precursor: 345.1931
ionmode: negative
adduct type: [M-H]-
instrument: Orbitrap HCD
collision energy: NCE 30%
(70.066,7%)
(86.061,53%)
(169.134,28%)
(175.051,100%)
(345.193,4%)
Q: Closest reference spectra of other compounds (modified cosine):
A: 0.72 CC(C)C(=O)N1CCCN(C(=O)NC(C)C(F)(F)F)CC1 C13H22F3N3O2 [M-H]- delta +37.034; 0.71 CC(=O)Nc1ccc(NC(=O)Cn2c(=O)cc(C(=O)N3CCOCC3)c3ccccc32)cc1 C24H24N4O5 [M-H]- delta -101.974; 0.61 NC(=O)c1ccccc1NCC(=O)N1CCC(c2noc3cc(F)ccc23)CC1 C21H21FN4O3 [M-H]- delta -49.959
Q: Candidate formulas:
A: C18H26N4O3 (-0.3 ppm), C14H30F3N2O2P (+2.0 ppm), C13H27ClN8O (+2.1 ppm), C18H29ClF2N2 (+4.7 ppm); 16 CHNOPSFCl formulas within 5 ppm
Q: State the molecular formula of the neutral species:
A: C18H26N4O3
Q: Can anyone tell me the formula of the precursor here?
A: C18H25N4O3-
Q: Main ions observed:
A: 175.051 C9H7N2O2-; 169.134 C9H17N2O-; 86.061 C4H8NO-; 70.066 C4H8N-
Q: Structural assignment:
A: C1CCN(C(=O)Nc2cccc(NC(C)=O)c2)CCN1C(=O)C(C)C
